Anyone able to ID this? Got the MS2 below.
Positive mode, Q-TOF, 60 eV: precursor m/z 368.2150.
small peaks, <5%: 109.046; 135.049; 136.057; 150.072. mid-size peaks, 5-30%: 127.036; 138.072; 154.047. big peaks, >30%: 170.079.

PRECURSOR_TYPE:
[M+H]+
Based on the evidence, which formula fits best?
C19H27F2N3O2
Molecular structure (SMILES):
C1C(C)C(N2CCOCC2)CN1C(=O)C(c1c(F)cccc1F)N(C)C
